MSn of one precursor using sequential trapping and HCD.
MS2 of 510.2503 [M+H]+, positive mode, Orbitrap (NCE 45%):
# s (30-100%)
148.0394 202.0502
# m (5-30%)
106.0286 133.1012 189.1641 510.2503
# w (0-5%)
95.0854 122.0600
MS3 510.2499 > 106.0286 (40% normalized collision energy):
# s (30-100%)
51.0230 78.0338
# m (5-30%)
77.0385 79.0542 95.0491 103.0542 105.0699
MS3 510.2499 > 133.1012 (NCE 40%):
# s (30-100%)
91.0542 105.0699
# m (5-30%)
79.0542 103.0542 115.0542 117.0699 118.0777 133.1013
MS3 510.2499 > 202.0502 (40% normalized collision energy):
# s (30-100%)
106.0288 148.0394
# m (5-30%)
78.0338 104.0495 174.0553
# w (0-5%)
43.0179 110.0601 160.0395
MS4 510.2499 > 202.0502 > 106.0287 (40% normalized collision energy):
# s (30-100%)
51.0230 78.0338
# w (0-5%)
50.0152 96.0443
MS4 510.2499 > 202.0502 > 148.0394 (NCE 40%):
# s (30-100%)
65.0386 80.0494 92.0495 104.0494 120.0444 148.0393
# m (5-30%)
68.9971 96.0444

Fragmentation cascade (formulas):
C29H36NO7+ -(C19H23NO7)-> C10H13+
C29H36NO7+ -(C18H28O4)-> C11H8NO3+ -(C3H2O)-> C8H6NO2+
Formula	C29H35NO7
Class	Steroids and steroid derivatives
Name	Pyripyropene O
Smiles	c1c(-c2cccnc2)oc(=O)c2c1OC1(C)CCC3C(C)(COC(C)=O)C(OC(C)=O)CCC3(C)C1C2
